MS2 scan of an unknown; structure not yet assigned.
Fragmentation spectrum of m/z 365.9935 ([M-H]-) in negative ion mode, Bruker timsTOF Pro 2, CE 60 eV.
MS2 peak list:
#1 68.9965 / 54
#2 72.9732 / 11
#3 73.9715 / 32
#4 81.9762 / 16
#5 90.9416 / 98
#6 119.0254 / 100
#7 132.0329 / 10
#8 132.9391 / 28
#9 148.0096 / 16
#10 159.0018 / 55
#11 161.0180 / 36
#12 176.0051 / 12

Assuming [M-H]-, subtracting the adduct gives 365.9935 + 1.0073 = 367.0008 Da for the neutral.
Elemental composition C12H9ClF3N3O3S (+0.7 ppm, RDBE 8), picked from 142 formulas within 10 ppm.
So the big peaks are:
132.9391 C3ClNOS-, loss of C9H8F3N2O2
119.0254 C6H3N2O-, loss of C6H5ClF3NO2S
81.9762 C3NS-, loss of C9H8ClF3N2O3
68.9965 CF3-, loss of C11H8ClN3O3S
The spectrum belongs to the C12H9ClF3N3O3S compound O=C(NCc1cccnc1OCC(F)(F)F)c1snc(O)c1Cl.
